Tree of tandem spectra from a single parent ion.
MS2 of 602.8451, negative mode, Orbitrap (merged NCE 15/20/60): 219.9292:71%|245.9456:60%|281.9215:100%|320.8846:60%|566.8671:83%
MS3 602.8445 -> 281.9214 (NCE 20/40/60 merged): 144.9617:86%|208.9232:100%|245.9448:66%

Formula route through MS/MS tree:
C16H16Cl5N2O4S4- -(C8H10Cl3NO2S2)-> C8H6Cl2NO2S2-
So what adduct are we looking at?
[M+Cl]-
Formula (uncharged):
C16H16Cl4N2O4S4
Structure, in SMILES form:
O=S(=O)(NCCSSCCNS(=O)(=O)c1cc(Cl)ccc1Cl)c1cc(Cl)ccc1Cl
Annotated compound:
KC7f2
